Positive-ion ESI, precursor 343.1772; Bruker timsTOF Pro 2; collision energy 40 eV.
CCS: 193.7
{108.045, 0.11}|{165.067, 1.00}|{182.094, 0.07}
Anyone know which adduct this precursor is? [M+H]+. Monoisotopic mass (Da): 342.1692. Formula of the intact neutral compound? C18H22N4O3. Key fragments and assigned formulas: 182.094 C8H12N3O2+; 165.067 C8H9N2O2+; 108.045 C6H6NO+. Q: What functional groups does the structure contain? amide; pyridine; pyrazole. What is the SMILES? Cc1c(C(=O)NCc2ccc(OCC3CC3)nc2)nn2c1OCCC2.
